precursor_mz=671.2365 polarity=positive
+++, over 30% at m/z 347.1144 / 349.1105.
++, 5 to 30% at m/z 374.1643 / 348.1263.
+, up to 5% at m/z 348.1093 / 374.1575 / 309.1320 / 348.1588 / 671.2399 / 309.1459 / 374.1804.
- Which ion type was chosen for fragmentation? [2M+Na]+
- Monoisotopic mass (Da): 324.1241
- What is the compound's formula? C16H21ClN2O3
- Identify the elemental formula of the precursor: C32H42Cl2N4NaO6+
- Instrument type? Bruker timsTOF Pro 2
- Which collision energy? 20 eV
- CCS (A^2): 261.9
